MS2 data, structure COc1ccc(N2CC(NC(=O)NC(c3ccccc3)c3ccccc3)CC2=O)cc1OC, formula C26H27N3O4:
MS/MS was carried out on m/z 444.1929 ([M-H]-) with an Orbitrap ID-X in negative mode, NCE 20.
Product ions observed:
41.9980:18 218.0812:100 219.0765:15 225.1021:42 444.1907:7
